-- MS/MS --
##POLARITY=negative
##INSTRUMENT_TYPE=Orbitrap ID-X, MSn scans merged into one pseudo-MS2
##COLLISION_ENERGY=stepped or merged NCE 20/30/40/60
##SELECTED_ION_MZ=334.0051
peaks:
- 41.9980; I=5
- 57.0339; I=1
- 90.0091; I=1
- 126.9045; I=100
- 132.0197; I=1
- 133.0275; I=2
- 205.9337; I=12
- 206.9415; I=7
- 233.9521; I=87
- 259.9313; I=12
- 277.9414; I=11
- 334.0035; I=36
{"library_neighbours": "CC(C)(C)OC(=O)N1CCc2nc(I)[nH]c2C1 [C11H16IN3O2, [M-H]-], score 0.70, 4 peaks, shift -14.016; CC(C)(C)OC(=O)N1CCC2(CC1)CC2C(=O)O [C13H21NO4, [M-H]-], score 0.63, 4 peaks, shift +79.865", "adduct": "[M-H]-", "formula": "C10H14IN3O2", "smiles": "CC(C)(C)OC(=O)N1Cc2[nH]nc(I)c2C1"}
